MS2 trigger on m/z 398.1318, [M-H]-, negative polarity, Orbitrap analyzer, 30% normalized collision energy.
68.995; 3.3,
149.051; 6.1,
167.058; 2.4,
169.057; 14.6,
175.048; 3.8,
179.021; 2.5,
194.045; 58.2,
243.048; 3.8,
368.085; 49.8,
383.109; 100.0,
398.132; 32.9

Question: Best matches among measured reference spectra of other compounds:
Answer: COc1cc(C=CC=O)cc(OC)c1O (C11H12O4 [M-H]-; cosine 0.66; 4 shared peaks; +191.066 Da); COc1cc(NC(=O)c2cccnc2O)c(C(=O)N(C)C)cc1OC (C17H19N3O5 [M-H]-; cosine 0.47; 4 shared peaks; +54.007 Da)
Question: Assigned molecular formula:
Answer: C18H20F3N3O4
Question: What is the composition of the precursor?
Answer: C18H19F3N3O4-
Question: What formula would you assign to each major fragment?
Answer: 383.109 C17H16F3N3O4-, 368.085 C16H13F3N3O4-, 194.045 C9H8NO4-, 169.057 C8H7F2N2-, 149.051 C8H6FN2-
Question: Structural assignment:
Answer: COc1cc(NC(=O)Cn2nc(C(F)(F)F)c3c2CCC3)cc(OC)c1OC
